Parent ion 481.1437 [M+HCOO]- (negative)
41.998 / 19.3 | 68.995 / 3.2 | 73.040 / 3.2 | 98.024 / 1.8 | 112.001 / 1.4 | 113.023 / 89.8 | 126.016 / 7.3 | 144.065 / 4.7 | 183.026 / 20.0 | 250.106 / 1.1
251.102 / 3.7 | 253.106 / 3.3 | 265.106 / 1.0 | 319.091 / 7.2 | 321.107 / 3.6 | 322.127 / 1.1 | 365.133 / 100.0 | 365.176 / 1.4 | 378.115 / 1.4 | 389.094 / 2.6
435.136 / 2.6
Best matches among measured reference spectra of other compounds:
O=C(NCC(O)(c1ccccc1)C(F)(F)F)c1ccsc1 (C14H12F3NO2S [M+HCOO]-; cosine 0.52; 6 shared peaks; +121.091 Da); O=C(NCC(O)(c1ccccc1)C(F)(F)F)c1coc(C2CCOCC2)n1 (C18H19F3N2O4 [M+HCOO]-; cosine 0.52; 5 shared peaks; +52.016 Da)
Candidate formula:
C18H23F3N2O7
Elemental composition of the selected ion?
C19H24F3N2O9-
Peak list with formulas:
365.133 C15H20F3N2O5-, 321.107 C13H16F3N2O4-, 319.091 C13H14F3N2O4-, 41.998 CNO-
functional_groups:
ester, alcohol, methoxy, urea, benzene ring, trifluoromethyl
Putative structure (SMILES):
CCOC(=O)C1C(c2cc(OC)c(OC)c(OC)c2)NC(=O)N(C)C1(O)C(F)(F)F
What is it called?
ethyl 6-hydroxy-1-methyl-2-oxo-6-(trifluoromethyl)-4-(3,4,5-trimethoxyphenyl)hexahydro-5-pyrimidinecarboxylate
Instrument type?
Orbitrap ID-X
Which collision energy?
20% (normalized)
